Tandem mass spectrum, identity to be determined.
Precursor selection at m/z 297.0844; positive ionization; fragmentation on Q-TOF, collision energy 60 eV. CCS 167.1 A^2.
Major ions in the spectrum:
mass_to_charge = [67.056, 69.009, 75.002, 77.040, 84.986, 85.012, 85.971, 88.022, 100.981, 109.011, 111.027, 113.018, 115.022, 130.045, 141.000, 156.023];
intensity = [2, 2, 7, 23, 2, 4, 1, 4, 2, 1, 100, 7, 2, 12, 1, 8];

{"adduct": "[M+H]+", "formula": "C12H16N4OS2", "smiles": "CCc1nnc(NC(=O)N(C)C(C)c2cccs2)s1"}
